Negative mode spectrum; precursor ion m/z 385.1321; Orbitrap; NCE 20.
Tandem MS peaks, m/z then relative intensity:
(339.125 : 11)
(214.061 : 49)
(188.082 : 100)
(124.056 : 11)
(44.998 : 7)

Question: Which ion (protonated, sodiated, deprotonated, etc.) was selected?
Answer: [M+HCOO]-
Question: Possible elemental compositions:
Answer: C12H22ClF5N2O (-0.5 ppm), C18H17FN4O2 (+1.0 ppm), C7H20ClF3N8O2 (-3.2 ppm); 29 CHNOPSFCl formulas within 5 ppm
Question: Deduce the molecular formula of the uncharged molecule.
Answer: C18H17FN4O2
Question: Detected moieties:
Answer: urea, benzene ring, pyridine, pyrimidine, aryl fluoride
Question: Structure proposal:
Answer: Cc1ccn2c(=O)c(NC(=O)Nc3ccc(C)c(F)c3)c(C)nc2c1
